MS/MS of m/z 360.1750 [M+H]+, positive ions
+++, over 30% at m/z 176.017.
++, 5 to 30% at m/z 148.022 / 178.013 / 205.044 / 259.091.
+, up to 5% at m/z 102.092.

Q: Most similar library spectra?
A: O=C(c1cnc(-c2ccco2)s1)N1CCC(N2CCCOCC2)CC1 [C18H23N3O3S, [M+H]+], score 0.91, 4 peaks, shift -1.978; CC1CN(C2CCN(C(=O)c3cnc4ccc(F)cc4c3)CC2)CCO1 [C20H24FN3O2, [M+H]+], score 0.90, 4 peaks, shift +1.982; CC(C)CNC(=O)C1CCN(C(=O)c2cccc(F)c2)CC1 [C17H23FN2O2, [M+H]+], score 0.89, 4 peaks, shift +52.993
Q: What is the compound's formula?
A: C19H25N3O2S
Q: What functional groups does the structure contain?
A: amide, tertiary amine, benzene ring, piperidine
Q: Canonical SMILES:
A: Cc1ccc2snc(C(=O)N3CCC(N4CCCOCC4)CC3)c2c1
Q: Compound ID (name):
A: 5-methyl-3-[4-(1,4-oxazepan-4-yl)piperidine-1-carbonyl]-1,2-benzothiazole
Q: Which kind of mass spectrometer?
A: Bruker timsTOF Pro 2
Q: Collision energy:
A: 40 eV
Q: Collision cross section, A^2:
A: 183.8
